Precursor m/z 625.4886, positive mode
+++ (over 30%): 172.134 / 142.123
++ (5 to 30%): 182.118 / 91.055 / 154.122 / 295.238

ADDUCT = [2M+H]+
FORMULA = C17H32N2O3
SMILES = CC(C)CC(CN)CC(=O)OCC(=O)N1C(C)CCCC1C
INSTRUMENT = Bruker timsTOF Pro 2
COLLISION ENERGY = 60 eV
CCS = 256.2
